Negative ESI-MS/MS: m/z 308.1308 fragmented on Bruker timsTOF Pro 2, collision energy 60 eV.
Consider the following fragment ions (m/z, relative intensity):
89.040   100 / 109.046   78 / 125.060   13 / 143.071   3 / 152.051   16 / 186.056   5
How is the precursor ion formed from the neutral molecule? [M-H]-. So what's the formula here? C16H20FNO4. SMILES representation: Cc1cc(F)cc(C(=O)NCC(C(=O)O)C2CCOCC2)c1.
